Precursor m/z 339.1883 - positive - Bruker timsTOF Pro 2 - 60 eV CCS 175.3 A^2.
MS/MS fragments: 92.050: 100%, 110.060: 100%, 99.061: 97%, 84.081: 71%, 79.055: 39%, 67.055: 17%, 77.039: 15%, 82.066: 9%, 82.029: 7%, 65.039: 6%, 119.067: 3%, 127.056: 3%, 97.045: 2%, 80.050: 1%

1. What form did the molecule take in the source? [M+H]+
2. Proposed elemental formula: C18H24F2N2O2
3. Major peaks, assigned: 110.060 C6H8NO+, 99.061 C6H8F+, 92.050 C6H6N+, 84.081 C5H10N+, 82.066 C5H8N+, 82.029 C4H4NO+, 77.039 C6H5+, 67.055 C5H7+
4. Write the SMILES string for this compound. Cc1ccnc(OC2CCN(C(=O)C3CCCCC3(F)F)CC2)c1
